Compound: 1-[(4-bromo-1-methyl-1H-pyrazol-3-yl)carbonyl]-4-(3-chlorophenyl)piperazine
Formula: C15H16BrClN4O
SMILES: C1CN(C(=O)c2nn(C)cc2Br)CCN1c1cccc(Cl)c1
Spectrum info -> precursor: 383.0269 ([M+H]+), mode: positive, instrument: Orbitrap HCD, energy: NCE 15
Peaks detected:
intense	383.027 [C15H17BrClN4O+]
moderate	186.950 [C5H4BrN2O+], 229.992 [C7H9BrN3O+], 339.985 [C13H12BrClN3O+]
